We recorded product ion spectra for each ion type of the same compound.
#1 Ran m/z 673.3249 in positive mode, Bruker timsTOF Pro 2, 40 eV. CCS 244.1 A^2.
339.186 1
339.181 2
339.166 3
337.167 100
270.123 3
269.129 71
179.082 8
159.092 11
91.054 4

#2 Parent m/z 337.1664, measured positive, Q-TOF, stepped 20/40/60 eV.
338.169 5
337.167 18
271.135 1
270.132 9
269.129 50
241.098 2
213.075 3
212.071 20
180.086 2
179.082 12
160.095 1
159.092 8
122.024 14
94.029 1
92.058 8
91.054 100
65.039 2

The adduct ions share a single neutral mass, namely 336.1588 from 673.3249 as [2M+H]+; 336.1591 from 337.1664 as [M+H]+.
What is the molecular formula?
C19H20N4O2
Which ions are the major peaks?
from the [2M+H]+ precursor, 337.167 C19H21N4O2+; 269.129 C16H17N2O2+; 179.082 C9H11N2O2+; 91.054 C7H7+
SMILES:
O=C(NCCCn1ccnc1)c1ccc(OCc2ccccc2)nc1
